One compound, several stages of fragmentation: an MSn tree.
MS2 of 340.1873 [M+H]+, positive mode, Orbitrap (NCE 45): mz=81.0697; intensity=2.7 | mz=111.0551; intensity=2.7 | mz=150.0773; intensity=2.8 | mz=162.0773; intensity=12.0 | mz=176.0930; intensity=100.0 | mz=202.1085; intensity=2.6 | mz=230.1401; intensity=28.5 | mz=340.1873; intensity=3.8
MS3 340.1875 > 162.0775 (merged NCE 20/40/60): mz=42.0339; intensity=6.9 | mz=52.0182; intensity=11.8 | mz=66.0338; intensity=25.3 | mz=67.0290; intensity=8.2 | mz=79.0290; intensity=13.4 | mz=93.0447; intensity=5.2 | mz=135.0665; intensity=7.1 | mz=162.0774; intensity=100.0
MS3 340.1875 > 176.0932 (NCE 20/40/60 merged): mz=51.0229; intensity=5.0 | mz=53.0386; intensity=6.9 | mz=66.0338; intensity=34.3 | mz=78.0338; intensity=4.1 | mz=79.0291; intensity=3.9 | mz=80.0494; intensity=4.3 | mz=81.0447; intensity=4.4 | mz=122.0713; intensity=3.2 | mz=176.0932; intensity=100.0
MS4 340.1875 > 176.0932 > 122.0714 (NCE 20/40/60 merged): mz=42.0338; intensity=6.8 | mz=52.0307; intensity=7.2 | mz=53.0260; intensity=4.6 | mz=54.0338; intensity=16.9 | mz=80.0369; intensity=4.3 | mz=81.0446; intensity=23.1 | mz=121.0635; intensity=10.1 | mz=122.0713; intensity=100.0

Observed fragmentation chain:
C17H22N7O+ -(C10H14N2O)-> C7H8N5+
C17H22N7O+ -(C9H12N2O)-> C8H10N5+ -(C2H2N2)-> C6H8N3+
Formula	C17H21N7O
Smiles	Cc1cnc(OCC2CCCN(c3ccc4nnc(C)n4n3)C2)nc1
